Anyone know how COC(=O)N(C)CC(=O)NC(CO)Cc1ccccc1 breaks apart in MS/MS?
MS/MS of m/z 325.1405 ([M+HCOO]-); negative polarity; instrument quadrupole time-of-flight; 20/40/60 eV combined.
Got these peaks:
98.0128   0.10;
113.0359   1.00;
232.0849   0.02;
247.1089   0.52
CCS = 178.4
